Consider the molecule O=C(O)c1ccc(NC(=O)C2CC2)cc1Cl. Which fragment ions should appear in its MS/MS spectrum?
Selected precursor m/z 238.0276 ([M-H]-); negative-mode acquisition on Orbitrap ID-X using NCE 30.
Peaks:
{"data": [[238.0271, 0.34], [194.0373, 1.00], [170.0008, 0.02], [158.0606, 0.21], [134.0244, 0.02], [126.0112, 0.27]]}
